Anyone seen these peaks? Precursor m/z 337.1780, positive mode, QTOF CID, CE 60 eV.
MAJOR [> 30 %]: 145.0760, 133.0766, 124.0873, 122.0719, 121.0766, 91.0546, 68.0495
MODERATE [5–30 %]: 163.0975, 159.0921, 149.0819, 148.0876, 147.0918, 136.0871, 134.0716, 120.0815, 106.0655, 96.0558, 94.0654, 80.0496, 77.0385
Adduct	[M+H]+
Formula	C18H20N6O
Smiles	Cc1ccc(-c2noc(CN3CCn4c(nnc4C4CC4)C3)n2)cc1
